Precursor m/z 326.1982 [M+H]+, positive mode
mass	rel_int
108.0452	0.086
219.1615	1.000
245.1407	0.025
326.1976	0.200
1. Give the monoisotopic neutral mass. 325.1903
2. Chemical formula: C18H23N5O
3. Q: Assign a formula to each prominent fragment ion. 219.1615 C12H19N4+, 108.0452 C6H6NO+
4. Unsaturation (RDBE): 10
5. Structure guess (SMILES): Cc1c[nH]cc1C(=O)N1CC(c2nc(C3CC3)n[nH]2)C(C2CC2)C1
6. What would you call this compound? 3-cyclopropyl-5-[(3R,4R)-4-cyclopropyl-1-(4-methyl-1H-pyrrole-3-carbonyl)pyrrolidin-3-yl]-1H-1,2,4-triazole
7. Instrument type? Bruker timsTOF Pro 2
8. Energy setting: 20 eV
9. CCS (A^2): 178.5
